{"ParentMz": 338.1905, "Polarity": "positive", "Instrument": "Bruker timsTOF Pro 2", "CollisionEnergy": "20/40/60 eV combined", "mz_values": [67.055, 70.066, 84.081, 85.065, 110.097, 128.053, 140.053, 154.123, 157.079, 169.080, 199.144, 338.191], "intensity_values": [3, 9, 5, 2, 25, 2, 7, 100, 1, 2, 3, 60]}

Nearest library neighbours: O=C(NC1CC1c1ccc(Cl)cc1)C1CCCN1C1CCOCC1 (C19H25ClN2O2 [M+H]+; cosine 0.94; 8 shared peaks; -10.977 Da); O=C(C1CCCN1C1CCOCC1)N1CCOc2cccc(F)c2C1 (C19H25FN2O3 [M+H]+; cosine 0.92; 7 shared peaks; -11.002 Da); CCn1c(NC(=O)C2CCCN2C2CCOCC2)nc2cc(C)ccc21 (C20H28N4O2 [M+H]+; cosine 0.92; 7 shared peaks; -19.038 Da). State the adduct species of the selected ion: [M+H]+. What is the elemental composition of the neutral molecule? C17H27N3O2S. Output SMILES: CCc1cnc(CCNC(=O)C2CCCN2C2CCOCC2)s1.
